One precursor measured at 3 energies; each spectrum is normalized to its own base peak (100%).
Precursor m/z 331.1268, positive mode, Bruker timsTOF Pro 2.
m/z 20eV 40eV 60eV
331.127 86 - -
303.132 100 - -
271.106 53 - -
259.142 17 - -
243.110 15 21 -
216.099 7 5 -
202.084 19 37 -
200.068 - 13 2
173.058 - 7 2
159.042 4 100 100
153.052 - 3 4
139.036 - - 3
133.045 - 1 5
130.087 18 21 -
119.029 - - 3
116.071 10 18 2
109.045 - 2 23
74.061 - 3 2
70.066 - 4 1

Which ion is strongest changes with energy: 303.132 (C14H18F3N2O2+) at the low end, 159.042 (C8H6F3+) at the high end.
How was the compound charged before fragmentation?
[M+H]+
Annotated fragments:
303.132 C14H18F3N2O2+; 271.106 C13H14F3N2O+; 259.142 C13H18F3N2+; 243.110 C12H14F3N2+; 202.084 C10H11F3N+; 200.068 C10H9F3N+; 159.042 C8H6F3+; 130.087 C6H12NO2+
Which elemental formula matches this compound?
C15H17F3N2O3
Can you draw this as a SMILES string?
O=C(O)CCN1CCN(Cc2ccc(C(F)(F)F)cc2)C(=O)C1
